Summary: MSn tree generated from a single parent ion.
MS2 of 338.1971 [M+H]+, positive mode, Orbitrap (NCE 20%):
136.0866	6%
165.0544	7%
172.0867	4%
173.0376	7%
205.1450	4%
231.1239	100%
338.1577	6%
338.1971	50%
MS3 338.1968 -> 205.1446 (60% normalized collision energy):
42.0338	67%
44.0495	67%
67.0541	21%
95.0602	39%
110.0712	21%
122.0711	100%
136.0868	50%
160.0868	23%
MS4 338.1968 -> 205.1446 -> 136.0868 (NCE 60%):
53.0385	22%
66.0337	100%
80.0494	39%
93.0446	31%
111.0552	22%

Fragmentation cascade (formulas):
C19H24N5O+ -(C8H7NO)-> C11H17N4+ -(C4H7N)-> C7H10N3+
Q: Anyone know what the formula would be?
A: C19H23N5O
Q: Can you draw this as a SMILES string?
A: c1(C)ccnc(N2CC3CN(C(=O)Nc4ccccc4C)CC3C2)n1
